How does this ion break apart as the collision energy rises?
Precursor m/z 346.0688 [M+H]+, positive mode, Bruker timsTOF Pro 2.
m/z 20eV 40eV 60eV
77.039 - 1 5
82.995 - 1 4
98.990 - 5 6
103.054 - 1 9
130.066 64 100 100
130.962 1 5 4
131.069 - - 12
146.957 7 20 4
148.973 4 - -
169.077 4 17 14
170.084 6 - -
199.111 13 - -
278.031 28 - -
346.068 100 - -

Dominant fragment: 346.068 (C16H16N3O2S2+) at low energy, 130.066 (C9H8N+) at high energy.
1. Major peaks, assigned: 278.031 C13H12NO2S2+; 169.077 C11H9N2+; 146.957 C4H3O2S2+; 130.066 C9H8N+
2. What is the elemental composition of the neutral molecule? C16H15N3O2S2
3. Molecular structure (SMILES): O=S(=O)(c1cccs1)N1CC(n2ccnc2)Cc2ccccc21
